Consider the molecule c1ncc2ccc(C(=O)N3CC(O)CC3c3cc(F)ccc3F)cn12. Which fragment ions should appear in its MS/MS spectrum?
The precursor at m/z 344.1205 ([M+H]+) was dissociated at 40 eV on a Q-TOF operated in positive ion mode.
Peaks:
intense (30-100%) at m/z 92.0502	119.0612	147.0560	180.0627 [C10H8F2N+]	198.0735 [C10H10F2NO+]	204.0738	344.1211 [C18H16F2N3O2+].
moderate (5-30%) at m/z 271.1047.
CCS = 177.2
